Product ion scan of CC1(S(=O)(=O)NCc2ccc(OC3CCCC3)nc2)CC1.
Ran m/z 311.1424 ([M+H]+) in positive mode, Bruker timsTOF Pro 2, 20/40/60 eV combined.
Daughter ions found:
strong (>30%): 243.081 [C10H15N2O3S+]
medium (5-30%): 123.056 [C6H7N2O+] 95.037 [C5H5NO+] 108.045 [C6H6NO+]
weak (<5%): 125.071 [C6H9N2O+] 105.045 [C6H5N2+] 171.023 106.053 [C6H6N2+]
